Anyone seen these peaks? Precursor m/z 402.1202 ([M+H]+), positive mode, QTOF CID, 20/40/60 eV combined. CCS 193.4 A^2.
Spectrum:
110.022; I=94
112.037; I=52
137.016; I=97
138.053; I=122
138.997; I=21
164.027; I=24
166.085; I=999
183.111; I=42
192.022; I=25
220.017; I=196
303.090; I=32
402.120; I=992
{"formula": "C18H19ClF3N3O2", "smiles": "O=C(Cc1coc(-c2ccc(Cl)cc2)n1)NC1CCCN(CC(F)(F)F)C1"}
